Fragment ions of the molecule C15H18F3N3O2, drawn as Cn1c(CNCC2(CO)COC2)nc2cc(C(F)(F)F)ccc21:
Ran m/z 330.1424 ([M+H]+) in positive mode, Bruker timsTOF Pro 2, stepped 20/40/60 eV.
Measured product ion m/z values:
130.087 = 20 (C6H12NO2+), 132.068 = 3 (C8H8N2+), 140.031 = 9, 160.037 = 11, 181.057 = 8 (C9H7F2N2+), 193.058 = 2, 201.064 = 100 (C9H8F3N2+), 213.064 = 43 (C10H8F3N2+)
330.143 = 93 (C15H19F3N3O2+)
Ion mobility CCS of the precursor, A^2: 173.5
